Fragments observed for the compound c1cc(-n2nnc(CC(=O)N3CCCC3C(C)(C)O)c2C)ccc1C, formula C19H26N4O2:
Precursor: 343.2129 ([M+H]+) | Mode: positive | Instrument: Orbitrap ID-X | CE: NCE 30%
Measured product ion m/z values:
m/z 325.2029(10) / 297.1971(2) / 243.1246(3) / 231.1246(9) / 203.1182(3) / 200.1073(7) / 188.1073(2) / 186.0917(21) / 160.1123(4) / 158.0966(59) / 156.1021(2) / 140.1071(2) / 138.0915(43) / 112.1121(100) / 110.0965(5) / 95.0855(15)
